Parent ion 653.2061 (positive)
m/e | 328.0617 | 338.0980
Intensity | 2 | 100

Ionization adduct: [2M+Na]+. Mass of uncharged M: 315.1082. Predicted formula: C15H16F3NO3. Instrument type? Bruker timsTOF Pro 2. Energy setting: 20 eV. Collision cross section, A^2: 234.6.
